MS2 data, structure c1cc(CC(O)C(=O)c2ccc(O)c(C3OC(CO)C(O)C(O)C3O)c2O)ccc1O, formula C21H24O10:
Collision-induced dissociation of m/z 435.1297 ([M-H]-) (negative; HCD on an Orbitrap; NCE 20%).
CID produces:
m/z = 209.045, ab = 0.02, assignment = C10H9O5- | m/z = 297.075, ab = 0.02, assignment = C17H13O5- | m/z = 315.085, ab = 1.00, assignment = C17H15O6- | m/z = 345.095, ab = 0.33, assignment = C18H17O7- | m/z = 417.117, ab = 0.02, assignment = C21H21O9- | m/z = 435.128, ab = 0.10, assignment = C21H23O10-
